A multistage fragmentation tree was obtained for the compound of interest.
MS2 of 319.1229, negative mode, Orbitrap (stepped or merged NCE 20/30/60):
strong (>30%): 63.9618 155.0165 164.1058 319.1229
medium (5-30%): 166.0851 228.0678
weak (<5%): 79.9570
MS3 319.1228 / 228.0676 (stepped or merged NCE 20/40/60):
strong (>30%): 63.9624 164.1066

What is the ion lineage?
C15H19N4O2S-, minus C7H7 gives C8H12N4O2S-
How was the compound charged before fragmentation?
[M-H]-
From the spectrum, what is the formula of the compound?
C15H20N4O2S
In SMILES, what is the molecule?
Cc1nc(N(C)C)nc(C)c1NS(=O)(=O)Cc1ccccc1
